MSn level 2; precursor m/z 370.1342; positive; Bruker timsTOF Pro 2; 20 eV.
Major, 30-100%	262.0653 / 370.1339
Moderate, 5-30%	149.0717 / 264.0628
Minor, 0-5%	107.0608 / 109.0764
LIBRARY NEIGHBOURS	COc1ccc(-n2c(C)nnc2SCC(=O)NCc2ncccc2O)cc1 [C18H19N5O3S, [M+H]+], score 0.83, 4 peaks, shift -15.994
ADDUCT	[M+H]+
CANDIDATE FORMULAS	C12H24ClF4N3OS (+1.2 ppm), C16H26Cl2FNO3 (-1.2 ppm), C18H19N5O2S (+2.6 ppm), C15H21Cl2N7 (+9.1 ppm), C9H20ClF4N7O2 (-9.2 ppm); 94 CHNOPSFCl formulas within 10 ppm
FORMULA	C18H19N5O2S
NAME	2-{[4-(4-methoxyphenyl)-5-methyl-4H-1,2,4-triazol-3-yl]sulfanyl}-N-[(pyridin-2-yl)methyl]acetamide
SMILES	COc1ccc(-n2c(C)nnc2SCC(=O)NCc2ccccn2)cc1
